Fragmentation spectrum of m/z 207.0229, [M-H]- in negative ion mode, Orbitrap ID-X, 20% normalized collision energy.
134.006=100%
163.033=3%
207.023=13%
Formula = C9H8N2O2S
Smiles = O=C(O)CNc1nc2ccccc2s1
